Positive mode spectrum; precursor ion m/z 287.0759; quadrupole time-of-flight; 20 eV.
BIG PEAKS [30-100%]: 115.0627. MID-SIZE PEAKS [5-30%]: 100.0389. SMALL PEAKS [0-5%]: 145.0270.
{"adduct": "[M+H]+", "formula": "C11H9F3N4O2", "smiles": "COc1nc(NC(=O)Cc2cc(F)c(F)cc2F)n[nH]1", "name": "N-(5-methoxy-1H-1,2,4-triazol-3-yl)-2-(2,4,5-trifluorophenyl)acetamide"}
